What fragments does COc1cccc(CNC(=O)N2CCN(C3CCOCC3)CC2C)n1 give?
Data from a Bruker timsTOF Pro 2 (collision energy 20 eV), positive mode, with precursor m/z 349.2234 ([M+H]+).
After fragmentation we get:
TALL, > 30 %: m/z 165.0666, 185.1655
MEDIUM, 5–30 %: m/z 122.0600
SHORT, ≤ 5 %: m/z 349.2243
